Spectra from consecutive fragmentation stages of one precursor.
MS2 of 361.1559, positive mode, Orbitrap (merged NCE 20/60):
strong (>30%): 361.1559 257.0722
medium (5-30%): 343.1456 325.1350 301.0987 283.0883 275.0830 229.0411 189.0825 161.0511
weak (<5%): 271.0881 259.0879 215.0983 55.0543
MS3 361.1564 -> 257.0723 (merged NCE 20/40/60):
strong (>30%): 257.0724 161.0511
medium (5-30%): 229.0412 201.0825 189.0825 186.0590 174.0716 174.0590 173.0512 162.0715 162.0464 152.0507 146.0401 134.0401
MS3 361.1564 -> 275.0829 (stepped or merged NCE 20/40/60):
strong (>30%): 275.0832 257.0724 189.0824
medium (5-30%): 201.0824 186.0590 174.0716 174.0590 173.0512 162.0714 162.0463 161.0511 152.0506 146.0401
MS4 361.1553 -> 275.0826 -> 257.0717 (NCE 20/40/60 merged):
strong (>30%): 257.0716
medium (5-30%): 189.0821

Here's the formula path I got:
C19H22FN2O4+ -(C5H12O2)-> C14H10FN2O2+
C19H22FN2O4+ -(C5H10O)-> C14H12FN2O3+ -(H2O)-> C14H10FN2O2+
{"adduct": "[M+H]+", "formula": "C19H21FN2O4", "name": "nadifloxacin", "smiles": "CC1CCc2c(N3CCC(O)CC3)c(F)cc3c(=O)c(C(=O)O)cn1c23"}
